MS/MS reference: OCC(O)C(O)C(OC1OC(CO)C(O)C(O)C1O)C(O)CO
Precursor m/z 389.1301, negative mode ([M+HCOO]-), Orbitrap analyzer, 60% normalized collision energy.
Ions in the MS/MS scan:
+++, > 30 %	59.0134 [C2H3O2-]; 71.0134 [C3H3O2-]
++, 5–30 %	89.0239 [C3H5O3-]; 101.0240 [C4H5O3-]; 113.0240 [C5H5O3-]; 85.0291 [C4H5O2-]
+, ≤ 5 %	119.0345 [C4H7O4-]; 73.0290 [C3H5O2-]; 95.0134 [C5H3O2-]; 44.9978 [CHO2-]
